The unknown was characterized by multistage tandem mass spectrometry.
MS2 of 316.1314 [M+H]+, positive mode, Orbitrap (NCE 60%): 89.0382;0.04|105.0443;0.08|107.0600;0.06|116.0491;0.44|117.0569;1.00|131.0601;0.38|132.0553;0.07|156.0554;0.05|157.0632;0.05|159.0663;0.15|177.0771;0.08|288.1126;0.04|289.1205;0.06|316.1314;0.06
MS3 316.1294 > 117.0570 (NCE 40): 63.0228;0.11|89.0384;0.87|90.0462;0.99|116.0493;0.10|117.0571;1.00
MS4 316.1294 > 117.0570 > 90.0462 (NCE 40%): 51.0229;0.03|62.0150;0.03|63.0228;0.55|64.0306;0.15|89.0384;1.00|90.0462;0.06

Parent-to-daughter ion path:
C17H14N7+ -(C9H7N6)-> C8H7N+ -(CHN)-> C7H6+
1. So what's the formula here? C17H13N7
2. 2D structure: c1cc(-c2ccnn2C)n2nc(-c3c[nH]c4ccccc34)nc2n1
